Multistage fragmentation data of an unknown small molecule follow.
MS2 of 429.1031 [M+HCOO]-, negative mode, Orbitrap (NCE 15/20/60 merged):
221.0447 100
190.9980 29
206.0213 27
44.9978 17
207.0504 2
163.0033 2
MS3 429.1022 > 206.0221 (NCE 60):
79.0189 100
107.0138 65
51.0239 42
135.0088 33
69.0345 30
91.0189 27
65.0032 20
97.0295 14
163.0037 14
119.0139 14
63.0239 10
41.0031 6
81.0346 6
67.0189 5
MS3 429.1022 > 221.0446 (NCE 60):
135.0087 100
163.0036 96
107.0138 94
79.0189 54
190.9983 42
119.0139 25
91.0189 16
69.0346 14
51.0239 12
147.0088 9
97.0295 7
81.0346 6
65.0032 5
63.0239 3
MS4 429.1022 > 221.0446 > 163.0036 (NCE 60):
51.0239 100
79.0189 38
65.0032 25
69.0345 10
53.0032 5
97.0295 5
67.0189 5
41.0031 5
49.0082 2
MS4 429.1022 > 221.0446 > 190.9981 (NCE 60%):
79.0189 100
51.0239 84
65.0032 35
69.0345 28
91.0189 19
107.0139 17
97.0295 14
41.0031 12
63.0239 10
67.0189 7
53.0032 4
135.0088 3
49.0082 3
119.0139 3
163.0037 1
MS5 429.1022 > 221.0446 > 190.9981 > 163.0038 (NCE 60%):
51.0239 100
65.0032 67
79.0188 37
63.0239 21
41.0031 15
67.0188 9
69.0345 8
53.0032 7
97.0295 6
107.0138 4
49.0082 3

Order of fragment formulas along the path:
C18H21O12- -(C8H15O7)-> C10H6O5-
C18H21O12- -(C7H12O7)-> C11H9O5- -(C3H6O)-> C8H3O4-
C18H21O12- -(C7H12O7)-> C11H9O5- -(C2H6)-> C9H3O5- -(CO)-> C8H3O4-
formula: C17H20O10
np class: Shikimates and Phenylpropanoids; Coumarins
smiles: COc1cc2ccc(=O)oc2c(OC)c1OC1OC(CO)C(O)C(O)C1O
name: Calycanthoside
reported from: Eleutherococcus senticosus, Salsola laricifolia and others
